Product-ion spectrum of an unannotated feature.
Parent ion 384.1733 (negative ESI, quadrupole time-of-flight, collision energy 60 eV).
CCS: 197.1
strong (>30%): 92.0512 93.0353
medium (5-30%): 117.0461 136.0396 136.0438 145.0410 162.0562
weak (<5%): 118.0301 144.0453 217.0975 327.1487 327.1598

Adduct [M-H]- -> M = 384.1733 + 1.0073 = 385.1806 Da
Mass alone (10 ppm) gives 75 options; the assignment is C21H24FN3O3, error +1.1 ppm, RDBE 11.
Diagnostic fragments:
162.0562 C9H8NO2-, loss of C12H15FN2O
145.0410 C8H5N2O-, loss of C13H18FNO2
136.0396 C7H6NO2-, loss of C14H17FN2O
118.0301 C7H4NO-, loss of C14H19FN2O2
All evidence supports C21H24FN3O3 with the connectivity NC(=O)COc1ccccc1C(=O)NC1CCN(Cc2ccc(F)cc2)CC1.
